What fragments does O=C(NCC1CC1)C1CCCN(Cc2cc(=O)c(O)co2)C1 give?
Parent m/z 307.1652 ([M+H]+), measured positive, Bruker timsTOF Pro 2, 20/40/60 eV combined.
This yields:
strong (>30%): 125.0239 [C6H5O3+] 208.0975 [C11H14NO3+] 307.1662 [C16H23N2O4+]
medium (5-30%): 84.0808 [C5H10N+] 97.0285 [C5H5O2+] 168.0663 [C8H10NO3+] 236.0922 [C12H14NO4+]
weak (<5%): 112.0760 [C6H10NO+] 183.1497 [C10H19N2O+] 195.1498 [C11H19N2O+] 235.1081 [C12H15N2O3+] 289.1547 [C16H21N2O3+]
